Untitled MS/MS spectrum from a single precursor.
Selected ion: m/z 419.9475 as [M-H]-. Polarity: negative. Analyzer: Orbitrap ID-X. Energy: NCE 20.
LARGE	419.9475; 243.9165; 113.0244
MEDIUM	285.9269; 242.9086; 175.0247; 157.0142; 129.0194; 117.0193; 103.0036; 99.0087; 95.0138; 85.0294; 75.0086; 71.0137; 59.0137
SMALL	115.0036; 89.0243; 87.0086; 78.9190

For [M-H]- the neutral molecule weighs 419.9475 + 1.0073 = 420.9548.
Elemental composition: C14H13BrClNO7, -3.8 ppm, RDBE 8.
Key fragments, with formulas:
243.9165 C8H4BrClNO-, loss of an anhydro-hexuronic acid (C6H8O6)
175.0247 C6H7O6-, loss of C8H5BrClNO; glucuronate minus water
113.0244 C5H5O3-, loss of C9H7BrClNO4; hexuronic-acid or hexose ring fragment
103.0036 C3H3O4-, loss of C11H9BrClNO3
99.0087 C4H3O3-, loss of C10H9BrClNO4
95.0138 C5H3O2-, loss of C9H9BrClNO5
85.0294 C4H5O2-, loss of C10H7BrClNO5
75.0086 C2H3O3-, loss of C12H9BrClNO4
59.0137 C2H3O2-, loss of C12H9BrClNO5; acetate or sugar cross-ring ion
Annotation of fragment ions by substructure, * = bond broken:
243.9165 *Oc1c[nH]c2ccc(Br)c(Cl)c12
175.0247 *C1OC(C(=O)O)C(O)C(O)C1O
103.0036 *OC(C(=O)O)C(*)O
75.0086 *OC(*)C(=O)O
In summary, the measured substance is O=C(O)C1OC(Oc2c[nH]c3ccc(Br)c(Cl)c23)C(O)C(O)C1O, of composition C14H13BrClNO7.
